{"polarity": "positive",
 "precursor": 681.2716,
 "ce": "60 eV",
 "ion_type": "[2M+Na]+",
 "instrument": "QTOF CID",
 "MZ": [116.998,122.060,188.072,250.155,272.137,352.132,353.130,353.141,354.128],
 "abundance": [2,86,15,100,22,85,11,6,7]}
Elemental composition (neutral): C14H23N3O4S. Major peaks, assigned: 272.137 C13H19N3NaO2+; 250.155 C13H20N3O2+; 188.072 C6H15NNaO2S+; 122.060 C7H8NO+. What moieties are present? sulfone; methoxy; urea; pyridine. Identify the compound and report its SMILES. CCN(C(=O)NCc1ccc(OC)nc1)C(C)CS(C)(=O)=O.
